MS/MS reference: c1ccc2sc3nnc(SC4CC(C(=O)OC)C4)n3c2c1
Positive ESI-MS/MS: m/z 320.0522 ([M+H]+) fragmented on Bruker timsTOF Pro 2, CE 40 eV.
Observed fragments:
S, above 30% of base peak: 71.049,81.034,85.065,113.060,149.017,150.025,208.000. M, 5-30%: 177.978,187.033,209.995,246.016,288.025.
Collision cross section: 172.1
